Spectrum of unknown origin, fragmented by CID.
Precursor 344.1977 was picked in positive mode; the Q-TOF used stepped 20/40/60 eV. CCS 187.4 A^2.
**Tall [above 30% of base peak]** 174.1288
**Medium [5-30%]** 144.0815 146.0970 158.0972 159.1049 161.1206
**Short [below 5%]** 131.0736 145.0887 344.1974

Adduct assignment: [M+H]+. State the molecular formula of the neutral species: C19H25N3O3. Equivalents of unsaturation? 9. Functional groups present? methoxy; aniline nitrogen; benzene ring. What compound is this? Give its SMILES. COC1(c2nnc(CN3CCCc4ccc(C)c(C)c43)o2)CCOC1.
